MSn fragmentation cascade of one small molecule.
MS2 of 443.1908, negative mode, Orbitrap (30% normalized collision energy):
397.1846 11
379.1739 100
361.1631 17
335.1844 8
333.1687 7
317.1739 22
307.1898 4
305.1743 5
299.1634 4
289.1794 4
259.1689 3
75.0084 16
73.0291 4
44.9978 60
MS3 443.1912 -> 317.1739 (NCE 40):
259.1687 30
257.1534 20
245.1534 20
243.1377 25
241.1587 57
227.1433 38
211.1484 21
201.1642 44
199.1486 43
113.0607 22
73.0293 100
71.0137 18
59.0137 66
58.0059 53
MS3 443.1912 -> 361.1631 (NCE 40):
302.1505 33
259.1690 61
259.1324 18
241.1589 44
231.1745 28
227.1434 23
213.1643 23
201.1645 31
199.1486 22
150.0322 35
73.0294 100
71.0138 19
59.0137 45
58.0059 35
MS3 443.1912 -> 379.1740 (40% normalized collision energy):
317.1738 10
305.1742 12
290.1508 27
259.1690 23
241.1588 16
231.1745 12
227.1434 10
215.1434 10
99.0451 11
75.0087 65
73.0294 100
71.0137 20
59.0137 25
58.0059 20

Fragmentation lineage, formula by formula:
C21H31O10- -(C2H6O6)-> C19H25O4-
C21H31O10- -(CH6O4)-> C20H25O6-
C21H31O10- -(CH4O3)-> C20H27O7-
1. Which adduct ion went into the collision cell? [M+HCOO]-
2. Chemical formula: C20H30O8
3. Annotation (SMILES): C1C(C)=C2CC3OC(=O)C(O)C4(O)C(C)C(O)C(O)C(C2(C)C(O)C1O)C34C
4. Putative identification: Picras-4-en-16-one, 1,2,11,12,14,15-hexahydroxy-, (1beta,2alpha,9xi,11beta,12alpha,15beta)-
